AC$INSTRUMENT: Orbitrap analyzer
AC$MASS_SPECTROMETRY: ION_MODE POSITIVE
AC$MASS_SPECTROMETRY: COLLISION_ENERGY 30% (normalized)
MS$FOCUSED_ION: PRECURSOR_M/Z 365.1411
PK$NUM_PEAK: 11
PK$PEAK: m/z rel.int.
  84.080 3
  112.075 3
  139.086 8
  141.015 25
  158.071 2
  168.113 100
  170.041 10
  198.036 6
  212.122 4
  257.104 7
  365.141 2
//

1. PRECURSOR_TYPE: [M+H]+
2. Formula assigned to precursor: C17H19F2N4O3+
3. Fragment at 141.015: C7H3F2O+
4. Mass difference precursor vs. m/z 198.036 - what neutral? C8H13N3O
5. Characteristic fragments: 84.080 = tetrahydropyridinium (piperidine type)
6. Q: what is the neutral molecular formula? C17H18F2N4O3
7. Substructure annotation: amide; benzene ring; piperidine; aryl fluoride
8. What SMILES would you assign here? Cc1noc(C2CCCN(C(=O)CNC(=O)c3ccc(F)c(F)c3)C2)n1
